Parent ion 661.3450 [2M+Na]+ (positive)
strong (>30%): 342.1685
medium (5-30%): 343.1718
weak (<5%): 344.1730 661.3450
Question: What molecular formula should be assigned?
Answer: C18H25NO4
Question: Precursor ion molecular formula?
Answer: C36H50N2NaO8+
Question: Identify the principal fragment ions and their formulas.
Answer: 342.1685 C18H25NNaO4+
Question: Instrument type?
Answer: Bruker timsTOF Pro 2
Question: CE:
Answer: stepped 20/40/60 eV
Question: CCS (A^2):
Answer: 250.9
